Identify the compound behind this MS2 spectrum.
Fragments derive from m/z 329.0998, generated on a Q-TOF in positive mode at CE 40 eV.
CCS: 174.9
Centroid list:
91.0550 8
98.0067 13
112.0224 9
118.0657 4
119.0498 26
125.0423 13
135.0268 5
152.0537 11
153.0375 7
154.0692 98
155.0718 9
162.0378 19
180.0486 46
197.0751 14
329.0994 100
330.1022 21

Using [M+H]+, the arithmetic 329.0998 - 1.0073 gives 328.0925 Da for M.
10 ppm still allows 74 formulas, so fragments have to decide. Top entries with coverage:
C14H18ClFN4S +0.2 ppm, 86%
C12H14F2N6OS +2.2 ppm, 89%
C10H19F2N4O2PS -2.8 ppm, 84%
C14H20N2O3S2 +3.0 ppm, 86%
Equal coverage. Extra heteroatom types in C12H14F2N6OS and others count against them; C14H20N2O3S2 stands (+3.0 ppm, RDBE 6).
Working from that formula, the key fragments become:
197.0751 C9H13N2OS+, loss of C5H8O2S
180.0486 C9H10NOS+, loss of C5H11NO2S
162.0378 C9H8NS+, loss of C5H13NO3S
154.0692 C8H12NS+, loss of C6H9NO3S
98.0067 C4H4NS+, loss of C10H17NO3S
Annotation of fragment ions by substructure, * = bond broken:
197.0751 *NC(=O)c1scnc1C1CCCC1
180.0486 *C(=O)c1scnc1C1CCCC1
154.0692 *c1scnc1C1CCCC1
The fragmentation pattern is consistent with O=C(NC1CCS(=O)(=O)CC1)c1scnc1C1CCCC1, formula C14H20N2O3S2.
